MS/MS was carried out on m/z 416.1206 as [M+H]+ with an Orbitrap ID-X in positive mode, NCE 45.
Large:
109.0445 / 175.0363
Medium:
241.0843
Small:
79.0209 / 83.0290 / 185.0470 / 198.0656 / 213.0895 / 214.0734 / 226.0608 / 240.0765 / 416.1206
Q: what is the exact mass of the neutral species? 415.1144. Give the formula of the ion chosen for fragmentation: C21H17F3N3O3+. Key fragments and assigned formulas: 175.0363 C8H6F3O+. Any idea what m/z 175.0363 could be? C8H6F3O+. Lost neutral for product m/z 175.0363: C13H11N3O2. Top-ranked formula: C21H16F3N3O3. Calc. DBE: 14. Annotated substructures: methoxy; benzene ring; pyrazole; trifluoromethyl. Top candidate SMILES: COc1cccc(-c2cc3c(=O)n(Cc4ccccc4OC(F)(F)F)ccn3n2)c1.
